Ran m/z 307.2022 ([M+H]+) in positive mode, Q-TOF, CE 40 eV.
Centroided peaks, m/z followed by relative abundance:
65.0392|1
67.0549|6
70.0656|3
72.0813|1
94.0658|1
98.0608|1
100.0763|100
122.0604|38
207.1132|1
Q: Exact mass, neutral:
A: 306.1943
Q: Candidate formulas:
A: C14H27FN2O4 (-1.8 ppm), C17H26N2O3 (+1.9 ppm), C17H26F4 (-7.0 ppm); 15 CHNOPSFCl formulas within 10 ppm
Q: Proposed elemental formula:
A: C17H26N2O3
Q: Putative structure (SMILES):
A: COC1CCCC1C1COCCN1Cc1ncc(C2CC2)o1
